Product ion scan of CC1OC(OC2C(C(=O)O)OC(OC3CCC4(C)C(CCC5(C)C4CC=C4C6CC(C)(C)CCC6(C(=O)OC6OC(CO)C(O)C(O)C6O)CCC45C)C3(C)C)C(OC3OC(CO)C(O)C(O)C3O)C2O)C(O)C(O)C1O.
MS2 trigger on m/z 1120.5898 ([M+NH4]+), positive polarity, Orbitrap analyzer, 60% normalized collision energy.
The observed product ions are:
dominant: 81.070 85.028 93.070 95.085 105.070 107.085 109.101 119.085 121.101 147.117 189.164 201.164.
